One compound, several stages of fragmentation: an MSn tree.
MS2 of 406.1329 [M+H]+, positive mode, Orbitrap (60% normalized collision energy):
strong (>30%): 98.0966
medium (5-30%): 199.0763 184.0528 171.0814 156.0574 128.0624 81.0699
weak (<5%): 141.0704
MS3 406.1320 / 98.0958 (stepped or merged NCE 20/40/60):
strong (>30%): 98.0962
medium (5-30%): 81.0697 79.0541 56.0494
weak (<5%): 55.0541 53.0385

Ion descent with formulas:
C20H24NO6S+, minus C14H12O6S gives C6H12N+
1. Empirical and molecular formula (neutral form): C20H23NO6S
2. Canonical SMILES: COc1ccccc1Oc1ccc(S(=O)(=O)NC2(C(=O)O)CCCCC2)cc1
